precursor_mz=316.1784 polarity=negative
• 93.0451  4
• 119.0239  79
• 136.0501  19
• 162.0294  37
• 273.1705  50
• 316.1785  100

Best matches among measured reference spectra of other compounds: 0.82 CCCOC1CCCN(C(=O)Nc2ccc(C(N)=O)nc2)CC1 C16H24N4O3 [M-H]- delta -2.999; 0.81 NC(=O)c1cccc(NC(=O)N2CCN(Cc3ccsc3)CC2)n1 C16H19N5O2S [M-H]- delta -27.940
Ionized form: [M-H]-
Based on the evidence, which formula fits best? C16H23N5O2
Composition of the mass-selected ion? C16H22N5O2-
Enter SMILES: CCN1CCC2CCC(C1)N2C(=O)Nc1ccc(C(N)=O)nc1
MS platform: Bruker timsTOF Pro 2
CE: 40 eV
Collision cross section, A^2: 181.5
